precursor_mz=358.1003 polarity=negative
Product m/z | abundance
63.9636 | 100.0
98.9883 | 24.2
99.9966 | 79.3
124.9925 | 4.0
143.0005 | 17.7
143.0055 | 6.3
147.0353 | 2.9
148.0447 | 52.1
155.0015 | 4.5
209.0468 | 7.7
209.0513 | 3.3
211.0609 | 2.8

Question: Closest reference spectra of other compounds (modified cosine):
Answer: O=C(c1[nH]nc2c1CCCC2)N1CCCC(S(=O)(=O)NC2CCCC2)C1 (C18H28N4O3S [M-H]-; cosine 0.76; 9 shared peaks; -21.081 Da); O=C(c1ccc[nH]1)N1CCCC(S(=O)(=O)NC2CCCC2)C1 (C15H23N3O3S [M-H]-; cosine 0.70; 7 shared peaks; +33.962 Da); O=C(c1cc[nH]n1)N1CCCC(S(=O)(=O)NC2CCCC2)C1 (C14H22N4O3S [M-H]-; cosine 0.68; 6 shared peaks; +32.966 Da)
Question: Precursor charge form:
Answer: [M-H]-
Question: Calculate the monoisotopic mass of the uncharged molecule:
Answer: 359.1070
Question: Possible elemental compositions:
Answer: C12H16F2N7O2P (+1.3 ppm), C15H22ClN3O3S (+1.5 ppm), C13H13N9O4 (-4.1 ppm), C14H19FN3O5P (+8.2 ppm); 96 CHNOPSFCl formulas within 10 ppm
Question: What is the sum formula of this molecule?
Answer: C15H22ClN3O3S
Question: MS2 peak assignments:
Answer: 148.0447 C5H10NO2S-, 143.0005 C5H4ClN2O-, 99.9966 C4H3ClN-, 98.9883 C4H2ClN-, 63.9636 O2S-
Question: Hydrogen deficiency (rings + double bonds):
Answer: 6
Question: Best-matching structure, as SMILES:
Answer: O=C(c1cc(Cl)c[nH]1)N1CCCC(S(=O)(=O)NC2CCCC2)C1
Question: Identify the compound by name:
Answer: 1-(4-chloro-1H-pyrrole-2-carbonyl)-N-cyclopentylpiperidine-3-sulfonamide
Question: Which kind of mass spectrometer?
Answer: Bruker timsTOF Pro 2
Question: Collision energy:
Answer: 60 eV
Question: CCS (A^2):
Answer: 178.0
